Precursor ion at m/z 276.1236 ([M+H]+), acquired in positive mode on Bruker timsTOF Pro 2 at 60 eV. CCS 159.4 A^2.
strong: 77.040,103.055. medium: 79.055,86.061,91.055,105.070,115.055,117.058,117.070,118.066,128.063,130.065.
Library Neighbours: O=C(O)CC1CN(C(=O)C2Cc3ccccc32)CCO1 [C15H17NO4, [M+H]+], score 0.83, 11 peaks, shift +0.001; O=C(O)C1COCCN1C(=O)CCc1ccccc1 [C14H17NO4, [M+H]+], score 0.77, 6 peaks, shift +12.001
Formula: C15H17NO4
Smiles: c1ccc2c(c1)CC2C(=O)N1CCOCC1CC(=O)O
